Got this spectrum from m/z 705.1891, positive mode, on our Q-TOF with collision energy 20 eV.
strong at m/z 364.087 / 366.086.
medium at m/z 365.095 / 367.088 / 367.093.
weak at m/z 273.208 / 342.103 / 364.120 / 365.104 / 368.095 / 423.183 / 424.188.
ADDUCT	[2M+Na]+
FORMULA	C16H24BrNO2
FRAGMENTS	364.087 C16H24BrNNaO2+
